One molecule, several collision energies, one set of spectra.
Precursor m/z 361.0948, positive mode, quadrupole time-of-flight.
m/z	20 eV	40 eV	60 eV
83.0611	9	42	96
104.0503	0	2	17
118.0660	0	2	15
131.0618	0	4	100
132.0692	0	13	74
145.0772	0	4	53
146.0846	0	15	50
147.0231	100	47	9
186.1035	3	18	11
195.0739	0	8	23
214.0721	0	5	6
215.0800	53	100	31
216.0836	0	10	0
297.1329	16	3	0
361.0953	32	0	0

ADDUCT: [M+H]+
FRAGMENTS: 215.0800 C10H10F3N2+, 83.0611 C4H7N2+
FORMULA: C14H15F3N4O2S
SMILES: Cn1cnc(S(=O)(=O)N2CCN(CC(F)(F)F)c3ccccc32)c1
